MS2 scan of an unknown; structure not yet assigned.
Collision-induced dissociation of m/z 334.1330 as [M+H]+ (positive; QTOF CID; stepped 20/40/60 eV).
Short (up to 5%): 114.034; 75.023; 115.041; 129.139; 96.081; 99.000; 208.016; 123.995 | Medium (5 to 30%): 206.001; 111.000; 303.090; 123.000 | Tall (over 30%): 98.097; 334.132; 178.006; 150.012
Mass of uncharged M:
333.1244
Any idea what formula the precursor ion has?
C17H21ClN3O2+
Note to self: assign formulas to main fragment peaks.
303.090 C16H16ClN2O2+; 206.001 C10H5ClNO2+; 178.006 C9H5ClNO+; 150.012 C8H5ClN+; 114.034 C8H4N+; 111.000 C6H4Cl+; 98.097 C6H12N+
Write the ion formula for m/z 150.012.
C8H5ClN+
Losses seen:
CH5N (methylamine) to 303.090
Formula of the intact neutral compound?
C17H20ClN3O2
Count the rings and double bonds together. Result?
9
What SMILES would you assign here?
CNCC1CCN(C(=O)c2conc2-c2ccc(Cl)cc2)CC1
Annotated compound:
({1-[3-(4-chlorophenyl)-1,2-oxazole-4-carbonyl]piperidin-4-yl}methyl)(methyl)amine
